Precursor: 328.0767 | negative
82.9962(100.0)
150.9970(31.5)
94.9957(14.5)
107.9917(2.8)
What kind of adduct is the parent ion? [M-H]-. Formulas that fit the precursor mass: C16H15N3O3S (+1.7 ppm), C15H17ClFNO4 (+2.9 ppm), C13H13F6NO2 (-3.3 ppm), C13H19ClF3NOS (+3.6 ppm), C10H17F2N3O5S (-5.2 ppm); 70 CHNOPSFCl formulas within 10 ppm. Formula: C16H15N3O3S. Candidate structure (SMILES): CC(C)Oc1ccc(-c2nonc2NC(=O)c2cccs2)cc1. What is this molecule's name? N-{4-[4-(propan-2-yloxy)phenyl]-1,2,5-oxadiazol-3-yl}thiophene-2-carboxamide. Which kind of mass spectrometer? Bruker timsTOF Pro 2. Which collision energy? 60 eV. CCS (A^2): 180.7.
